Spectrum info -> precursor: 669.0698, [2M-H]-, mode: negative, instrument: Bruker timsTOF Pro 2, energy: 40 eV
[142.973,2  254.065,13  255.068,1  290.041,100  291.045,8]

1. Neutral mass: 335.0383
2. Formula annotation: C16H14ClNO3S
3. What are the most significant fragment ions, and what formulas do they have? 290.041 C15H13ClNOS-, 254.065 C15H12NOS-
4. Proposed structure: O=C(O)Cc1cccc(C(=O)N2CCc3sc(Cl)cc3C2)c1
